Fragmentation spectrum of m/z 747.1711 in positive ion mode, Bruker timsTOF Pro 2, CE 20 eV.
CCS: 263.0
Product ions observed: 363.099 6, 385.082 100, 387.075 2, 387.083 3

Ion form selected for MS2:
[2M+Na]+
neutral_monoisotopic_mass:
362.0912
Elemental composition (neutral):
C15H17F3N2O3S
rdbe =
7
